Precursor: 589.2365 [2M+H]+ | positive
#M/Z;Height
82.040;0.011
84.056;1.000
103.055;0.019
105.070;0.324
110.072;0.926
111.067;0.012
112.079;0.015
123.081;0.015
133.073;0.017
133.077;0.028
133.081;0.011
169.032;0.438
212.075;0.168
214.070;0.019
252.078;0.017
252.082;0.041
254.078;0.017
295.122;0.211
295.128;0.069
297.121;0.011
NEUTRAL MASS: 294.1150
FORMULA: C13H18N4O2S
FRAGMENTS: 169.032 C8H9O2S+, 110.072 C5H8N3+, 84.056 C3H6N3+
SMILES: CCc1ccc(S(=O)(=O)NC(C)c2nncn2C)cc1
INSTRUMENT: Bruker timsTOF Pro 2
COLLISION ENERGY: 60 eV
CCS: 238.9
